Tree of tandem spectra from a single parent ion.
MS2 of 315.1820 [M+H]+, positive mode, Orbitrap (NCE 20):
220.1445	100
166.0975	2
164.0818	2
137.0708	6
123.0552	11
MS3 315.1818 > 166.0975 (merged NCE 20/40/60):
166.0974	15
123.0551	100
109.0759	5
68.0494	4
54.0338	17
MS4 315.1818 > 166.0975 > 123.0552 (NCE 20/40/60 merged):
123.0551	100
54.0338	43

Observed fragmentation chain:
C17H23N4O2+ -(C9H11NO)-> C8H12N3O+ -(C2H5N)-> C6H7N2O+
1. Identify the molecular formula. C17H22N4O2
2. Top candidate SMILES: c1(OCC2CCCN(C(=O)c3cc(C)nn3C)C2)ccncc1
